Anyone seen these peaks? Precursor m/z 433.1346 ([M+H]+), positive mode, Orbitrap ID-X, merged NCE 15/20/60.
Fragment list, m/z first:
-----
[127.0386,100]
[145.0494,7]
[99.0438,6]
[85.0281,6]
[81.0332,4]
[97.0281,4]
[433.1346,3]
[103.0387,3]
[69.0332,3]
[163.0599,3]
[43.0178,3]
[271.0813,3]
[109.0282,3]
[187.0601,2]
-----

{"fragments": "145.0494 C6H9O4+, 127.0386 C6H7O3+, 99.0438 C5H7O2+, 85.0281 C4H5O2+, 81.0332 C5H5O+", "formula": "C18H24O12", "rdbe": "7", "groups": "carboxylic acid, ester, alcohol, glycoside", "smiles": "C1(COC(=O)CC(C)(O)CC(=O)O)OC(Oc2c(C)occc2=O)C(O)C(O)C1O", "name": "Licoagroside B"}
